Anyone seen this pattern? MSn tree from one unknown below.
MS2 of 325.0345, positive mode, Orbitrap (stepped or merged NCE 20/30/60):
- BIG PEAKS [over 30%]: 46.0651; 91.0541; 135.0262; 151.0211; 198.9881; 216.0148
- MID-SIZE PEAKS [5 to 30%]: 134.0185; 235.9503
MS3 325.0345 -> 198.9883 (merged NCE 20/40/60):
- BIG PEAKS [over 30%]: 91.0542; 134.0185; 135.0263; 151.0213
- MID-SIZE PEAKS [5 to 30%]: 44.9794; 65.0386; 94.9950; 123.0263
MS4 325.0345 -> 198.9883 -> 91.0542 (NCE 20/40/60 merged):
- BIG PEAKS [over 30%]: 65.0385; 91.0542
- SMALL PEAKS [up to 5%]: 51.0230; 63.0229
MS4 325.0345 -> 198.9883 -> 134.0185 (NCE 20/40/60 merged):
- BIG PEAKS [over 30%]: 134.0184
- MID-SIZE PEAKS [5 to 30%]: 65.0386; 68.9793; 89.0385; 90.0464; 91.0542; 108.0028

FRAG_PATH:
C10H17N2O4S3+ -(C2H10N2O2S)-> C8H7O2S2+ -(HO2S)-> C8H6S+
ADDUCT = [M+H]+
FORMULA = C10H16N2O4S3
SMILES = CCNC1CC(C)S(=O)(=O)c2sc(S(N)(=O)=O)cc21
NAME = dorzolamide
